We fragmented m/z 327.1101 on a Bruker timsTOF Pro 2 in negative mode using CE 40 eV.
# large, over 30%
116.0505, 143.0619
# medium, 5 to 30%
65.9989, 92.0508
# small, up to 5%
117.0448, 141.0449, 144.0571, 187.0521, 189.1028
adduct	[M-H]-
candidate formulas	C16H16N4O4 (+0.7 ppm), C14H24ClF2O2P (+1.0 ppm), C8H17F5N4O4 (+1.2 ppm), C10H18F2N4O6 (-6.3 ppm), C19H18ClFN2 (+9.5 ppm); 60 CHNOPSFCl formulas within 10 ppm
formula	C16H16N4O4
smiles	CN1CC(NC(=O)c2cc(C(=O)O)nn2-c2ccccc2)CC1=O
